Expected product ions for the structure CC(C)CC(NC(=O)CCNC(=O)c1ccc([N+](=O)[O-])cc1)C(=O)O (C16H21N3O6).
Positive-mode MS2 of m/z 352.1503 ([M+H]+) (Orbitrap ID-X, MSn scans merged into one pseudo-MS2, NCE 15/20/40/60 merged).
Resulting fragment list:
Product m/z = 55.0177 86.0963 92.0255 104.0256 132.1019 150.0183 179.0451 221.0558
I = 0.19 0.87 0.25 0.21 0.54 1.00 0.20 0.62
